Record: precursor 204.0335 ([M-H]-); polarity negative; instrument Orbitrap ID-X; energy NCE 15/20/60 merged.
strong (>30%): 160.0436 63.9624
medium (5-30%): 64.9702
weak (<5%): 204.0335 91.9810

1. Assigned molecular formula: C7H11NO4S
2. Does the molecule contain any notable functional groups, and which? carboxylic acid, sulfonamide, piperidine
3. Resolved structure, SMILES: O=C(O)C1C2CCCN(C2)S1(=O)=O
